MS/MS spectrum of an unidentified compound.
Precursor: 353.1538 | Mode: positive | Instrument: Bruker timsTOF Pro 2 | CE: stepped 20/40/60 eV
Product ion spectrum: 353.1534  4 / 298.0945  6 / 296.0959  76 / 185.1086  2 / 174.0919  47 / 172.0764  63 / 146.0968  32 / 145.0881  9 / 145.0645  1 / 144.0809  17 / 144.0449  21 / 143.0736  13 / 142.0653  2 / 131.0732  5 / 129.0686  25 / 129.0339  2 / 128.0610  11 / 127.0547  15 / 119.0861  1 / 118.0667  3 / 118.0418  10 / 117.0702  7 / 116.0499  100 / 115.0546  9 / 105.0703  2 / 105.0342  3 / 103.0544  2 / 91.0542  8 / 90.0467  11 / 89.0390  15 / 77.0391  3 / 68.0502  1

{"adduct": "[M+H]+", "formula": "C17H24N2O4S", "groups": "amide, methoxy, sulfonamide, benzene ring", "smiles": "C(CS(=O)(=O)N(Cc1ccc(C(=O)NC2CC2)cc1)C1CC1)OC"}
